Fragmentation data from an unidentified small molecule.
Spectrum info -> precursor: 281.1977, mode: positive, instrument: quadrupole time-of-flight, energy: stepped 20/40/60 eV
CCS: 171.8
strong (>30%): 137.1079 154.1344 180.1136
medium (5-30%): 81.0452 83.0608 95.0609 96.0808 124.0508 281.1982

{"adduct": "[M+H]+", "neutral_mass": "280.1899", "precursor_ion": "C14H25N4O2+", "fragments": "180.1136 C9H14N3O+; 154.1344 C8H16N3+; 137.1079 C8H13N2+; 124.0508 C5H6N3O+; 96.0808 C6H10N+; 95.0609 C5H7N2+; 83.0608 C4H7N2+; 81.0452 C4H5N2+", "formula": "C14H24N4O2", "rdbe": "5", "groups": "urea; imidazole", "smiles": "CC(C)Cn1ccnc1CNC(=O)NC1CCCOC1"}
